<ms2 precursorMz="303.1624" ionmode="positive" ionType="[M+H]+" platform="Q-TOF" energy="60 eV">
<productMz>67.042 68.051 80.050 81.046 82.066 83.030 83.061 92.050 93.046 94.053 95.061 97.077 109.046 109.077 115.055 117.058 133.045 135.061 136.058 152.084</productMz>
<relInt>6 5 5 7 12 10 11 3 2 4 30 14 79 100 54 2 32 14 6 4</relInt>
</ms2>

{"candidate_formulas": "C16H19FN4O (+2.8 ppm), C17H28Cl2 (-5.6 ppm), C15H23FO5 (+7.2 ppm), C11H22N6O2S (+8.7 ppm); 22 CHNOPSFCl formulas within 10 ppm", "formula": "C16H19FN4O", "precursor_ion": "C16H20FN4O+", "diagnostic_ions": "109.046 = fluorobenzyl", "smiles": "Cn1nccc1CCNC(=O)NC1CC1c1cccc(F)c1"}
